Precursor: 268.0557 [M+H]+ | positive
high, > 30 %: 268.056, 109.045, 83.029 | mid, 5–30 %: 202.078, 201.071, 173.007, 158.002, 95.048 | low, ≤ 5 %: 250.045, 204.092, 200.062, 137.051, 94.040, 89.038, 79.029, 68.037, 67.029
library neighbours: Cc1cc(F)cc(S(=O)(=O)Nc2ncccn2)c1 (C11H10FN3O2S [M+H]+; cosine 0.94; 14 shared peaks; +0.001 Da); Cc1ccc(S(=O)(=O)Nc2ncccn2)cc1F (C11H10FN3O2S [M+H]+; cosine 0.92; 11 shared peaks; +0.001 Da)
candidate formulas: C13H14ClNOS (-0.1 ppm), C11H10FN3O2S (+2.4 ppm), C9H12F2NO4P (+4.6 ppm); 33 CHNOPSFCl formulas within 10 ppm
formula: C11H10FN3O2S
diagnostic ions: 109.045 = fluorobenzyl
rdbe: 8
smiles: c1ccc(S(=O)(=O)Nc2ncccn2)c(C)c1F
name: 3-fluoro-2-methyl-N-(pyrimidin-2-yl)benzene-1-sulfonamide
instrument: Bruker timsTOF Pro 2
collision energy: stepped 20/40/60 eV
ccs: 153.1
